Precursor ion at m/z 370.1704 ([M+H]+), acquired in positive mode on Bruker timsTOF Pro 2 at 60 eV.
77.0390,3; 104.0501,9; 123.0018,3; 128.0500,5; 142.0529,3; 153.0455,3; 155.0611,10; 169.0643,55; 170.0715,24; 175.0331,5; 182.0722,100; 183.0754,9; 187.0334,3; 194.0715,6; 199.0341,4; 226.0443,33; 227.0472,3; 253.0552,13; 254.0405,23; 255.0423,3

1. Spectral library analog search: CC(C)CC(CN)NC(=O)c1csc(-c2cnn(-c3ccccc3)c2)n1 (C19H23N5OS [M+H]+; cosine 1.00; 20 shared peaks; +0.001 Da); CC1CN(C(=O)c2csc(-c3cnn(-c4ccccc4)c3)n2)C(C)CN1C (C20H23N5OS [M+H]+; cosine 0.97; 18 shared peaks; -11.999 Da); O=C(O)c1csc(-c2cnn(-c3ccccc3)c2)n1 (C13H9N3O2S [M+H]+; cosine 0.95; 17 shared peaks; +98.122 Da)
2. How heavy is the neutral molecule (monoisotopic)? 369.1623
3. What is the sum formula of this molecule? C19H23N5OS
4. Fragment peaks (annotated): 254.0405 C13H8N3OS+, 253.0552 C13H9N4S+, 226.0443 C12H8N3S+, 175.0331 C9H7N2S+, 142.0529 C9H6N2+, 128.0500 C9H6N+, 77.0390 C6H5+
5. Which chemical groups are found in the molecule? amide, primary amine, benzene ring, pyrazole, thiazole
6. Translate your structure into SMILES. CCCCC(CN)NC(=O)c1csc(-c2cnn(-c3ccccc3)c2)n1
